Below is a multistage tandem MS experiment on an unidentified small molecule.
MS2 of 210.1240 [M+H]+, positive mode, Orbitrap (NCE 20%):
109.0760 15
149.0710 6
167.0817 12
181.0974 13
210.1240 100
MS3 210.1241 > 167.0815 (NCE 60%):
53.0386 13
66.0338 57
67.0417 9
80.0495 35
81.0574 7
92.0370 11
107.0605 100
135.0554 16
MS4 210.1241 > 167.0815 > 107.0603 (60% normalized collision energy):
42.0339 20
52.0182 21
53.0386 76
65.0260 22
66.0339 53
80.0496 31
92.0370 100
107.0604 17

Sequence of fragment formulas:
C10H16N3O2+ -(C2H5N)-> C8H11N2O2+ -(C2H4O2)-> C6H7N2+
1. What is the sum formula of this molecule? C10H15N3O2
2. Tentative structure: COC(=O)C1CNCC1c1cncn1C
